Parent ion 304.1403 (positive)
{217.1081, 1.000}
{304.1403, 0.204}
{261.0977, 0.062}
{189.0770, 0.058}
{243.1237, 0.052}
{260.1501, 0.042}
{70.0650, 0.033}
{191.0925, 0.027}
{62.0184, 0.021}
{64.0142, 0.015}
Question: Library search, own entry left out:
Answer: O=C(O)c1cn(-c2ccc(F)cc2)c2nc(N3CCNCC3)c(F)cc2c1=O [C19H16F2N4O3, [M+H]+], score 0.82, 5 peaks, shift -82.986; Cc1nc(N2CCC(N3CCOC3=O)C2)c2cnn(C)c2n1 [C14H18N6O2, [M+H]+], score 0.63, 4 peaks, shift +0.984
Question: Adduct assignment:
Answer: [M+H]+
Question: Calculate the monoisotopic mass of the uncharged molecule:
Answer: 303.1331
Question: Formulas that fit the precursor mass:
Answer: C14H17N5O3 (-0.4 ppm), C13H25Cl2F2N (-0.6 ppm), C7H23ClN7O2P (-3.0 ppm), C8H23Cl2N7O (-3.6 ppm); 15 CHNOPSFCl formulas within 5 ppm
Question: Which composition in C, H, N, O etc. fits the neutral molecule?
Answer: C14H17N5O3
Question: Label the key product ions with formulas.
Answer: 261.0977 C12H13N4O3+; 260.1501 C13H18N5O+; 243.1237 C13H15N4O+; 217.1081 C11H13N4O+; 189.0770 C9H9N4O+
Question: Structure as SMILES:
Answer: CCn1cc(C(=O)O)c(=O)c2cnc(N3CCNCC3)nc21
Question: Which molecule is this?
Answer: pipemidic acid
Question: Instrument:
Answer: Orbitrap ID-X
Question: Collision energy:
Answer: NCE 30%
